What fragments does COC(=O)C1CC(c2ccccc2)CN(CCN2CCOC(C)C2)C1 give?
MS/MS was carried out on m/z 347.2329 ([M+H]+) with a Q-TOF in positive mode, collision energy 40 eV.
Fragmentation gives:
peak_mz: 84.082,91.055,98.097,117.071,128.108,143.086,186.129,246.150
Relative intensity: 3,6,3,15,100,10,6,72
ann: C5H10N+,C7H7+,C6H12N+,C9H9+,C7H14NO+,C11H11+,C13H16N+,C15H20NO2+
